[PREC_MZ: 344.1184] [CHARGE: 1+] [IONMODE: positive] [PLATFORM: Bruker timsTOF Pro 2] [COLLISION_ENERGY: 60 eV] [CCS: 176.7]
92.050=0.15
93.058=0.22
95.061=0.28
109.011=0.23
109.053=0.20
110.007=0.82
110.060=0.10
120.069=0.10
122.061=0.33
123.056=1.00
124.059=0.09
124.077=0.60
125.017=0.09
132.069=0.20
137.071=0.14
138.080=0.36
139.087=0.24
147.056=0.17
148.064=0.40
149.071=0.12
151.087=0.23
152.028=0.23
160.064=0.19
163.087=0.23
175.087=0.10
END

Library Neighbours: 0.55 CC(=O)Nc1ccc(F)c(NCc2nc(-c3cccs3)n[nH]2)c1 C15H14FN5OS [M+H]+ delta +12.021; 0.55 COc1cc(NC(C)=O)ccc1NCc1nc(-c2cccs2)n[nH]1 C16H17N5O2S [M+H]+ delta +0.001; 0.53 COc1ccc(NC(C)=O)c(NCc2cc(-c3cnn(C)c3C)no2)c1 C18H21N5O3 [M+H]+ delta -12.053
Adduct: [M+H]+
Neutral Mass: 343.1103
Formula: C16H17N5O2S
Fragments: 163.087 C9H11N2O+, 152.028 C6H6N3S+, 151.087 C8H11N2O+, 139.087 C7H11N2O+, 132.069 C8H8N2+, 124.077 C7H10NO+, 122.061 C7H8NO+, 93.058 C6H7N+
Name: N-[4-methoxy-2-({[3-(thiophen-2-yl)-1H-1,2,4-triazol-5-yl]methyl}amino)phenyl]acetamide
Smiles: COc1ccc(NC(C)=O)c(NCc2nc(-c3cccs3)n[nH]2)c1
